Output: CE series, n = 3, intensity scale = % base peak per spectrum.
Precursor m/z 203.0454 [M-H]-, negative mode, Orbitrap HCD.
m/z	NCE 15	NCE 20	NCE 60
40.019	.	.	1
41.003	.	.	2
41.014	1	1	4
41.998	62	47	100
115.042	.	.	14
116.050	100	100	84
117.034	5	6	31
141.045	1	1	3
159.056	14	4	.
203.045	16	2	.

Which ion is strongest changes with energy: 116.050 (C8H6N-) at the low end, 41.998 (CNO-) at the high end.
1. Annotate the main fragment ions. 159.056 C9H7N2O-; 117.034 C8H5O-; 116.050 C8H6N-; 115.042 C8H5N-; 41.998 CNO-
2. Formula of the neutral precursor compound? C10H8N2O3
3. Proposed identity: 5-oxo-4-phenyl-4,5-dihydro-1H-pyrazole-3-carboxylic acid
4. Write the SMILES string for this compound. O=C(O)C1=NNC(=O)C1c1ccccc1
